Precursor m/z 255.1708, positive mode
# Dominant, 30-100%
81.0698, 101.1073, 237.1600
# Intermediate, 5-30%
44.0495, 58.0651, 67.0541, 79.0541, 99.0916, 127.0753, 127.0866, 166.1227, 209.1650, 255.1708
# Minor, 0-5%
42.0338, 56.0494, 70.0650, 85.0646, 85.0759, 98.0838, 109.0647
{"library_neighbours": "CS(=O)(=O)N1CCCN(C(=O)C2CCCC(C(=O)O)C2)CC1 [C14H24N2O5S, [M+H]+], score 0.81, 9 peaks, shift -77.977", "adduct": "[M+H]+", "formula": "C13H22N2O3", "fragments": "237.1600 C13H21N2O2+, 209.1650 C12H21N2O+, 127.0866 C6H11N2O+, 127.0753 C7H11O2+, 101.1073 C5H13N2+, 81.0698 C6H9+, 67.0541 C5H7+, 58.0651 C3H8N+", "smiles": "CN1CCN(C(=O)CC2(C(=O)O)CCCC2)CC1", "instrument": "Orbitrap ID-X, MSn scans merged into one pseudo-MS2", "collision_energy": "merged NCE 20/30/40/60"}
